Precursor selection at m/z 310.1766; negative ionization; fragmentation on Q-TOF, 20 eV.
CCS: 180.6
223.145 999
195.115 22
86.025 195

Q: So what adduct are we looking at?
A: [M-H]-
Q: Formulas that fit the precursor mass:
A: C15H25N3O4 (-2.0 ppm), C14H28F2NO2P (+4.2 ppm), C14H30ClNO4 (-7.9 ppm), C13H30FN3S2 (-8.5 ppm); 20 CHNOPSFCl formulas within 10 ppm
Q: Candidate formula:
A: C15H25N3O4
Q: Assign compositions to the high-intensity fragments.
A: 223.145 C12H19N2O2-, 86.025 C3H4NO2-
Q: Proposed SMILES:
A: CCNC(=O)C1(NC(=O)CCN2CCOC2=O)CCCCC1
